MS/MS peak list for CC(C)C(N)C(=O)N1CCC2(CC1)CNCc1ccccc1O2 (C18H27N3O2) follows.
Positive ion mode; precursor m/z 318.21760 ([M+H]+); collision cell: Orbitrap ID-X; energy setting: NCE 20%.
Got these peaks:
55.05416 3
72.08062 60
96.08068 7
98.09626 2
113.10718 6
188.10678 4
195.14911 6
212.17576 69
219.14912 100
318.21734 54
